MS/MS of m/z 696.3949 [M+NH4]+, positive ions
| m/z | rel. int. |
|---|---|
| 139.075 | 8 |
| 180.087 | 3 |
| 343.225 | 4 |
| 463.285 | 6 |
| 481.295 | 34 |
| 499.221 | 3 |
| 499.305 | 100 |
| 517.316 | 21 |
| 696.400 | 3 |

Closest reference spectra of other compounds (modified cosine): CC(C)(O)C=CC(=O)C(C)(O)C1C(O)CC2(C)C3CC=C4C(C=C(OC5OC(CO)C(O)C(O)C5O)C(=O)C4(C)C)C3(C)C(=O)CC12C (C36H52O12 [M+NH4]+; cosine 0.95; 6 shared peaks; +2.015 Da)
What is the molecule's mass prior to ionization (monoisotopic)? 678.3615
Identify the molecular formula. C36H54O12
Natural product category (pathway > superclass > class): Terpenoids > Triterpenoids
List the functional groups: ketone, alcohol, glycoside, steroid-type tetracycle
What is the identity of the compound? arvenin III
Elucidated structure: CC(C)(O)C=CC(=O)C(C)(O)C1C(O)CC2(C)C3CC=C4C(CC(OC5OC(CO)C(O)C(O)C5O)C(=O)C4(C)C)C3(C)C(=O)CC12C
Biological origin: Picrorhiza kurrooa, Bryonia cretica
Which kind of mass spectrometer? Orbitrap ID-X
Which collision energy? 15% (normalized)
